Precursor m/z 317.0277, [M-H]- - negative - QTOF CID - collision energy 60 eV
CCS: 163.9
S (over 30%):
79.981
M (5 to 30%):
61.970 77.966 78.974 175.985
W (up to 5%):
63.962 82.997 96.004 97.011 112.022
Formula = C11H14N2O5S2
Groups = carboxylic acid, amide, sulfonamide, pyrrolidine, thiophene
Smiles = Cc1sc(C(=O)N2CCC(C(=O)O)C2)cc1S(N)(=O)=O
